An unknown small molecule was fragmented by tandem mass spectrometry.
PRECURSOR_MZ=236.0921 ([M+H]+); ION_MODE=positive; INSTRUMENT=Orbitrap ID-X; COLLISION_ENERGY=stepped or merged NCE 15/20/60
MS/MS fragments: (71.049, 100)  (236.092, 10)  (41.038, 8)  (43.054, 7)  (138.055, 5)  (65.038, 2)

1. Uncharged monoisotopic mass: 235.0845
2. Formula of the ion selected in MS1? C12H14NO4+
3. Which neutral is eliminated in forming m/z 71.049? C8H7NO3
4. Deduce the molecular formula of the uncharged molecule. C12H13NO4
5. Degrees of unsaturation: 7
6. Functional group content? carboxylic acid; amide; benzene ring
7. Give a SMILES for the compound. O=C(O)c1cccc(NC(=O)C2CCCO2)c1
